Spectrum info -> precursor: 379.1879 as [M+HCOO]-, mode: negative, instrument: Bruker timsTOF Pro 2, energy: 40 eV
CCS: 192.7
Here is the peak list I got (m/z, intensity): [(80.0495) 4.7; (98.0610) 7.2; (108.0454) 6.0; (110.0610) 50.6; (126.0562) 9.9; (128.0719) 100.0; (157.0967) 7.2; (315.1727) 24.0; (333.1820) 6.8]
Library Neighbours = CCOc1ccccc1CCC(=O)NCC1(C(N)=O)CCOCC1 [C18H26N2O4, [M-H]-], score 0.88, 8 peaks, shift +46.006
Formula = C18H26N2O4
Fragments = 315.1727 C18H23N2O3-; 128.0719 C6H10NO2-; 110.0610 C6H8NO-
Groups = amide; benzene ring
Smiles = O1CCC(CNC(=O)CCc2ccc(OCC)cc2)(C(N)=O)CC1
